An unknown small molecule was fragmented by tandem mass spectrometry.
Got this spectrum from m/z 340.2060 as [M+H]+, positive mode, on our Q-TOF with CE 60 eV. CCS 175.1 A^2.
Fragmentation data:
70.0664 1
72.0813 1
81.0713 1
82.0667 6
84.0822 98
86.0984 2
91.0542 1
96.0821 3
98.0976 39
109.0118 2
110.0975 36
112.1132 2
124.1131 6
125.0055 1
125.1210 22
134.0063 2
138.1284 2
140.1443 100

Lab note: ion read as [M+H]+, so M = 340.2060 - 1.0073 = 339.1987 Da.
28 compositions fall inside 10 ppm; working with C17H29N3O2S (+2.0 ppm; RDBE 5).
Annotated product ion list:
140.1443 C9H18N+, loss of C8H12N2O2S
125.1210 C8H15N+, loss of C9H15N2O2S
124.1131 C8H14N+, loss of C9H16N2O2S
110.0975 C7H12N+, loss of C10H18N2O2S
98.0976 C6H12N+, loss of C11H18N2O2S
84.0822 C5H10N+, loss of C12H20N2O2S; tetrahydropyridinium (piperidine type)
82.0667 C5H8N+, loss of C12H22N2O2S
Which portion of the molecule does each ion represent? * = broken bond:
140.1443 *C1CCN(CC(C)C)CC1
82.0667 *C1CCN(*)CC1
Pretty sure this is c1ccc(CNC2CCN(CC(C)C)CC2)c(S(=O)(=O)NC)c1 - formula checks out as C17H29N3O2S.
